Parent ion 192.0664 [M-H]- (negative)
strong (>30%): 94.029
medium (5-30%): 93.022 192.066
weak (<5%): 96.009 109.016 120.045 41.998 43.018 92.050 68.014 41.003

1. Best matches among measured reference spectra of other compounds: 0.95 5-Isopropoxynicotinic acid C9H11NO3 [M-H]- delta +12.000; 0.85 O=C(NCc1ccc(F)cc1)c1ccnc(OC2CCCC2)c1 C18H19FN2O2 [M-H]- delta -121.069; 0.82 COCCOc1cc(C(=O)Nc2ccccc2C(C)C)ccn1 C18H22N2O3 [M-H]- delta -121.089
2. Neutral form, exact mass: 193.0739
3. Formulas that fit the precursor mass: C8H13F2NS (0.0 ppm), C10H11NO3 (-1.1 ppm), C5H12ClN5O (+3.3 ppm)
4. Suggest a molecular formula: C10H11NO3
5. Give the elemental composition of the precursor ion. C10H10NO3-
6. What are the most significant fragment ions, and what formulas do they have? 94.029 C5H4NO-; 93.022 C5H3NO-
7. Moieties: carboxylic acid, pyridine
8. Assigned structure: O=C(O)c1ccnc(OC2CCC2)c1
9. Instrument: Orbitrap ID-X
10. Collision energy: NCE 20/30/60 merged
